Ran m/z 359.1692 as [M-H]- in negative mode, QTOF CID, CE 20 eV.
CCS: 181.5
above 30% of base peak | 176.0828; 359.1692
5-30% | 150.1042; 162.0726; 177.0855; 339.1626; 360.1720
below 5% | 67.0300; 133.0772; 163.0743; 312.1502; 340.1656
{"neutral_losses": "FH (hydrogen fluoride) to 339.1626", "formula": "C19H22F2N4O", "smiles": "O=C(NCC1(c2ccc(F)cc2F)CC1)N1CCCCC1c1cn[nH]c1", "name": "N-{[1-(2,4-difluorophenyl)cyclopropyl]methyl}-2-(1H-pyrazol-4-yl)piperidine-1-carboxamide"}
